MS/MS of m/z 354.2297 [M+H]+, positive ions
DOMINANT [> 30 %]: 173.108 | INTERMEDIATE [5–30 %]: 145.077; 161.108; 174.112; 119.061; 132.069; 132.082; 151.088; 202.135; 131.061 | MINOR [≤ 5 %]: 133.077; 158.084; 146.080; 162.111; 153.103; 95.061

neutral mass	353.2216
candidate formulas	C17H36FNOS2 (+0.5 ppm), C20H27N5O (+2.4 ppm), C16H33ClFN3O2 (-6.0 ppm); 21 CHNOPSFCl formulas within 10 ppm
formula	C20H27N5O
fragments	173.108 C11H13N2+; 161.108 C10H13N2+; 145.077 C9H9N2+
smiles	CCCn1c(CNCC2CCOC2c2ccnn2C)nc2ccccc21
name	{[(2R,3S)-2-(1-methyl-1H-pyrazol-5-yl)oxolan-3-yl]methyl}[(1-propyl-1H-1,3-benzodiazol-2-yl)methyl]amine
instrument	Bruker timsTOF Pro 2
collision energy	40 eV
ccs	183.1
